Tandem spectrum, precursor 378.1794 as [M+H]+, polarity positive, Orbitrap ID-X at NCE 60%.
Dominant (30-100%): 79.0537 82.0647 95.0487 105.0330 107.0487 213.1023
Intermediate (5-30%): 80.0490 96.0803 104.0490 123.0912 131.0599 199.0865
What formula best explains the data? C22H23N3O3. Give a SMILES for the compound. C1(Cc2nnc(-c3ccccc3)o2)CCN(C(=O)COc2ccccc2)CC1. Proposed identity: 2-PHENOXY-1-{4-[(5-PHENYL-1,3,4-OXADIAZOL-2-YL)METHYL]PIPERIDIN-1-YL}ETHAN-1-ONE.
